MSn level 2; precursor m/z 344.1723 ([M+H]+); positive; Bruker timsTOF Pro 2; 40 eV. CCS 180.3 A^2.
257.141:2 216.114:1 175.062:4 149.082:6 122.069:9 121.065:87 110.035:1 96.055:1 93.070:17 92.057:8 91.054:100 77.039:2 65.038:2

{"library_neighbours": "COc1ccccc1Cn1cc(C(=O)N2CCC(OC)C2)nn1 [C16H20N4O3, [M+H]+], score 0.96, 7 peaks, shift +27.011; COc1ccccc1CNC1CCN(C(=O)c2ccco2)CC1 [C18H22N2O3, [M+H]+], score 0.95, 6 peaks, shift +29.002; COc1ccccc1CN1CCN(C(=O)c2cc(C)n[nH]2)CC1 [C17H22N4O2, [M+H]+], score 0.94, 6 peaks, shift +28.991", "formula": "C17H21N5O3", "precursor_ion": "C17H22N5O3+", "groups": "alcohol, methoxy, nitrile, urea, benzene ring, pyrazole", "smiles": "COc1ccccc1CN(CCO)C(=O)Nc1ccn(CCC#N)n1"}
